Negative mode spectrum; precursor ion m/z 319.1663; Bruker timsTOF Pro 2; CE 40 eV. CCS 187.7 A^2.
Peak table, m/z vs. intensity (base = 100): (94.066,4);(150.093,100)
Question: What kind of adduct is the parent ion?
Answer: [M-H]-
Question: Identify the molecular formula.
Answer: C17H24N2O4
Question: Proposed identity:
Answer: 2-[1-(5,5-dimethyl-4,5,6,7-tetrahydro-1,2-benzoxazole-3-carbonyl)piperidin-2-yl]acetic acid
Question: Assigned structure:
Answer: CC1(C)CCc2onc(C(=O)N3CCCCC3CC(=O)O)c2C1
